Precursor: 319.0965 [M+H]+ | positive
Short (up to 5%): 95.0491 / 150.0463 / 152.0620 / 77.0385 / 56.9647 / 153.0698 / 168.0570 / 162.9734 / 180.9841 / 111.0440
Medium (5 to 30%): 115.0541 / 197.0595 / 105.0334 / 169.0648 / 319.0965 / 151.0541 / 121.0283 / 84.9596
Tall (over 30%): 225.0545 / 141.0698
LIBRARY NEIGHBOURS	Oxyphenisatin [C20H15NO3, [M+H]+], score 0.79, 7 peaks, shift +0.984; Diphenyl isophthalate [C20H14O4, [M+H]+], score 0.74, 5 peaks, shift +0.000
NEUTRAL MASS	318.0892
CANDIDATE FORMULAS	C20H14O4 (0.0 ppm), C11H8F2N10 (-2.9 ppm), C14H23O2PS2 (+4.8 ppm); 38 CHNOPSFCl formulas within 5 ppm
FORMULA	C20H14O4
DIAGNOSTIC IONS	105.0334 = benzoyl, 77.0385 = phenyl
GROUPS	lactone, phenol, benzene ring
SMILES	O=C1OC(c2ccc(O)cc2)(c2ccc(O)cc2)c2ccccc21
NAME	phenolphthalein
INSTRUMENT	Orbitrap ID-X, MSn scans merged into one pseudo-MS2
COLLISION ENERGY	stepped or merged NCE 20/30/40/60
